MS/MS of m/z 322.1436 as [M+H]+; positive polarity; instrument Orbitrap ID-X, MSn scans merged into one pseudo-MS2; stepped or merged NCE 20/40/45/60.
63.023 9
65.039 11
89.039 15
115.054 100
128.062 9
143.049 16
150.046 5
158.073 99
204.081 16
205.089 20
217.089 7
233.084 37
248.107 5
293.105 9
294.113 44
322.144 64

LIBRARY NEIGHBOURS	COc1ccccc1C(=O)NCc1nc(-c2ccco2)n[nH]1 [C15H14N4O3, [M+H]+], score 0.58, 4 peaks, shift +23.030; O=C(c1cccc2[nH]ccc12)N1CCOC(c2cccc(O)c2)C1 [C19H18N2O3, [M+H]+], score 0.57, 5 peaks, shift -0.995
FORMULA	C20H19NO3
PRECURSOR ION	C20H20NO3+
NEUTRAL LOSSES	C2H4 (ethylene) to 294.113
SMILES	CCOC(=O)c1cccc(Nc2cc(OC)cc3ccccc23)c1
NAME	CDC25B-IN-1
